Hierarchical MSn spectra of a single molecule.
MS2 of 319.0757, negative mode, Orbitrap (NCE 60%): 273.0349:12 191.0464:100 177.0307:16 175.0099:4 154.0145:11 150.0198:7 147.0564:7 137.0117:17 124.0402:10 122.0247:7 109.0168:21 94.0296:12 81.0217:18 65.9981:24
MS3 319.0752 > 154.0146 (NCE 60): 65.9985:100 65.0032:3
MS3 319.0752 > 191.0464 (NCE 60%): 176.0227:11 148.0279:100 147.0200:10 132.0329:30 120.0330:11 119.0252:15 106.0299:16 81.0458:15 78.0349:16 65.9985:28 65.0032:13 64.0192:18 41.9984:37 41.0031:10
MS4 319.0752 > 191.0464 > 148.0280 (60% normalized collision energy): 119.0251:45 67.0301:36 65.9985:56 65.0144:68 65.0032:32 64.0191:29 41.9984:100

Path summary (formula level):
C15H15N2O4S- -(C6H8OS)-> C9H7N2O3- -(C2H3O)-> C7H4N2O2-
adduct: [M-H]-
formula: C15H16N2O4S
smiles: COc1cc(=O)[nH]cc1C(=O)N1CCOC(c2ccsc2)C1
